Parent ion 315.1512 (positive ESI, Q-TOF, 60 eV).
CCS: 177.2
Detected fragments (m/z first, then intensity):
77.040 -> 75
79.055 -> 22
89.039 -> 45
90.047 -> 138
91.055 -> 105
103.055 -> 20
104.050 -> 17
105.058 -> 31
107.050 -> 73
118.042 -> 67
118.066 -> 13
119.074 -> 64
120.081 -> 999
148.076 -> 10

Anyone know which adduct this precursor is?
[M+H]+
Dominant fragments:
120.081 C8H10N+; 91.055 C7H7+; 90.047 C7H6+
m/z 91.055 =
C7H7+
Determine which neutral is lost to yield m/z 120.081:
C10H10FNO2
Provide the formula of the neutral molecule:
C18H19FN2O2
Number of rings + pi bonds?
10
Groups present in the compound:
amide; tertiary amine; benzene ring; aryl fluoride
Output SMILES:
CNC(=O)c1ccc(CN2CCOc3cccc(F)c3C2)cc1
